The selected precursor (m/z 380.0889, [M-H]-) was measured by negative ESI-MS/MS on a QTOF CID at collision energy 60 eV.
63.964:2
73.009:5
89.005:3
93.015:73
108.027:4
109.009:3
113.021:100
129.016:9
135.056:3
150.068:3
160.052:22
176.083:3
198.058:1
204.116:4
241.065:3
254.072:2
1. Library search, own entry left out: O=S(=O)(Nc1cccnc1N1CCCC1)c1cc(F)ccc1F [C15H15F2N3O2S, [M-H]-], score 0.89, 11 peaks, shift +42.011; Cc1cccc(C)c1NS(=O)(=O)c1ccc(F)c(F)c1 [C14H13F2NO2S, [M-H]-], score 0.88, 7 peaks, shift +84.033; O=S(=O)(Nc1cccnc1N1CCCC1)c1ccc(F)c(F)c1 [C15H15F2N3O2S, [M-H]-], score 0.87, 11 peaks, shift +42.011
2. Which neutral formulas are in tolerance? C17H17F2N3O3S (+0.8 ppm), C14H21ClF5NOS (+2.4 ppm), C20H11N7O2 (-3.3 ppm), C15H25ClNO4PS (+8.2 ppm), C15H19N5O3S2 (+8.5 ppm); 145 CHNOPSFCl formulas within 10 ppm
3. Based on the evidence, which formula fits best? C17H17F2N3O3S
4. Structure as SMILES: c1cc(N2CCCC2)c(NS(=O)(=O)c2ccc(F)cc2F)cc1C(N)=O
